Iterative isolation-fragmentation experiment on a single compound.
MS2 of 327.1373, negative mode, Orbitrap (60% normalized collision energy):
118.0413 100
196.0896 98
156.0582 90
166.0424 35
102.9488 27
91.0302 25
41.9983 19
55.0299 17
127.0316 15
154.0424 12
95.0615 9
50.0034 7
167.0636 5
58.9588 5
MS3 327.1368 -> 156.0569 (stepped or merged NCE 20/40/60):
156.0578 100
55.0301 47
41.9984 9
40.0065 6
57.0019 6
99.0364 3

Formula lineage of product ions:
C16H16FN6O- -(C7H10FN3O)-> C9H6N3-
- Adduct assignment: [M-H]-
- Write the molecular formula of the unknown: C16H17FN6O
- What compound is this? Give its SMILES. Cc1nc(N(C)CC2CN(c3ccc(C#N)cn3)C2)[nH]c(=O)c1F
